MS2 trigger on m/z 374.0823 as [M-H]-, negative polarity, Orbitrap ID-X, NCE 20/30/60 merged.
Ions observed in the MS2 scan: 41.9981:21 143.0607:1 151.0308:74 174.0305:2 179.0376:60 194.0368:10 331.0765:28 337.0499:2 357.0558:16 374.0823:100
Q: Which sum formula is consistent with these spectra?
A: C17H15ClFN5O2
Q: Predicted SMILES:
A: c1c(NC(=O)c2c(CC)nc3ccc(Cl)cn23)ccc(F)c1NC(N)=O
